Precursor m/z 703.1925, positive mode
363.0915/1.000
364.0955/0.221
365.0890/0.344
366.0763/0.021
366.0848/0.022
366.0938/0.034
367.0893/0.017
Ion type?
[2M+Na]+
Monoisotopic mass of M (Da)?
340.1012
Neutral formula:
C16H21ClN2O2S
MS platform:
Bruker timsTOF Pro 2
Energy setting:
20/40/60 eV combined
CCS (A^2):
248.5
